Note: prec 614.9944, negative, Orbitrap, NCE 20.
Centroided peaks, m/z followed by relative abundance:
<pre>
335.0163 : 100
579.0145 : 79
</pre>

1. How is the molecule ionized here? [M+Cl]-
2. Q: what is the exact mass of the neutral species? 580.0250
3. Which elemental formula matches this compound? C23H18Cl2F4N2O5S
4. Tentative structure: CS(=O)(=O)CC(=O)N1CC2(C1)OCc1cc(C3=NOC(c4cc(Cl)c(F)c(Cl)c4)(C(F)(F)F)C3)ccc12
5. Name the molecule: Sarolaner
